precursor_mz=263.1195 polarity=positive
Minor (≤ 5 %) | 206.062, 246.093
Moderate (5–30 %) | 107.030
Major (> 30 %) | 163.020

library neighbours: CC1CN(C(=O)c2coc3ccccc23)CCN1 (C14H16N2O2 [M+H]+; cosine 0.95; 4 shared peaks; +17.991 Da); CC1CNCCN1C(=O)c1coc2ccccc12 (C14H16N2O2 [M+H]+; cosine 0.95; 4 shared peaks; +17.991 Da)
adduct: [M+H]+
candidate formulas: C6H17ClF2N6O (+0.7 ppm), C14H15FN2O2 (+1.8 ppm), C13H20ClFO2 (-5.2 ppm), C14H18N2OS (-6.7 ppm), C7H12F2N8O (+7.7 ppm); 17 CHNOPSFCl formulas within 10 ppm
formula: C14H15FN2O2
name: 1-(5-fluoro-1-benzofuran-2-carbonyl)-3-methylpiperazine
smiles: CC1CN(C(=O)c2cc3cc(F)ccc3o2)CCN1
instrument: Bruker timsTOF Pro 2
collision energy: 40 eV
ccs: 166.6
